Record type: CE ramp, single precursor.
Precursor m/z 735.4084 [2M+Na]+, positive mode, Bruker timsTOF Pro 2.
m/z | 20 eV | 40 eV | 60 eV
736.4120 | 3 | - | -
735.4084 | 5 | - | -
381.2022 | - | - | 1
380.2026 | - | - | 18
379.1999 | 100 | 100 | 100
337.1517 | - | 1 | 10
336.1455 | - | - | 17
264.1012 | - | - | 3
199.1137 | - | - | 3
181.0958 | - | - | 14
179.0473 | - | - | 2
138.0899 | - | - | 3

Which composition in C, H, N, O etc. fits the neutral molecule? C21H28N2O3
Suggested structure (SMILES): COC1CCN(C(=O)NCc2c(OC(C)C)ccc3ccccc23)CC1
